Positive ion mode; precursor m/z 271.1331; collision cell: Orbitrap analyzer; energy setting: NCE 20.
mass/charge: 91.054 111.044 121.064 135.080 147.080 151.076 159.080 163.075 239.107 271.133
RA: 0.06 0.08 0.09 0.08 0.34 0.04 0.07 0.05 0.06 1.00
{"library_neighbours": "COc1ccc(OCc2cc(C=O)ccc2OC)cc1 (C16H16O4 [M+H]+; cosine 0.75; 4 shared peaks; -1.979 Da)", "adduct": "[M+H]+", "formula": "C17H18O3", "diagnostic_ions": "91.054 = benzyl/tropylium", "groups": "methoxy; benzene ring", "smiles": "COc1ccc(C=Cc2cc(OC)cc(OC)c2)cc1", "reported_from": "Virola elongata, Streptomyces avermitilis"}
